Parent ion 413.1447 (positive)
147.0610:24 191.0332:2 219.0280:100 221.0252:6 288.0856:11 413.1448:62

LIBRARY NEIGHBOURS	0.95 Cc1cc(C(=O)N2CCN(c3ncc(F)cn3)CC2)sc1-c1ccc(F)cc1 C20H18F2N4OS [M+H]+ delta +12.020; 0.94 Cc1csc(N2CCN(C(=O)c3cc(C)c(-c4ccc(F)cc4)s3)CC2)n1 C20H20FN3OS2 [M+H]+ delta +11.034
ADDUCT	[M+H]+
FORMULA	C21H21FN4O2S
FRAGMENTS	288.0856 C16H15FNOS+, 219.0280 C12H8FOS+
SMILES	COc1cc(N2CCN(C(=O)c3cc(C)c(-c4ccc(F)cc4)s3)CC2)ncn1
INSTRUMENT	Bruker timsTOF Pro 2
COLLISION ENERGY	stepped 20/40/60 eV
CCS	201.9
